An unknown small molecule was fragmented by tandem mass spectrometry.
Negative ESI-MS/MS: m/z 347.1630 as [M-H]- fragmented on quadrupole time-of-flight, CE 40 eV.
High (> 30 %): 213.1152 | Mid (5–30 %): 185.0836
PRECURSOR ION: C19H19N6O-
FRAGMENTS: 213.1152 C12H13N4-, 185.0836 C10H9N4-
FORMULA: C19H20N6O
SMILES: Cc1cc(NC(=O)N2CCCC2c2nc(-c3ccccc3)n[nH]2)ccn1
